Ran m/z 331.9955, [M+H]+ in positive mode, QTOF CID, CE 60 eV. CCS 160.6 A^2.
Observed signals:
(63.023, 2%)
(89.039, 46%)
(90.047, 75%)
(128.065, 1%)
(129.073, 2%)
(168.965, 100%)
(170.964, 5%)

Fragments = 168.965 C7H6Br+; 90.047 C7H6+; 89.039 C7H5+
Formula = C12H14BrNO3S
Rdbe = 6
Groups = amide; benzene ring; aryl bromide
Smiles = C=CCNC(=O)CS(=O)(=O)Cc1ccc(Br)cc1
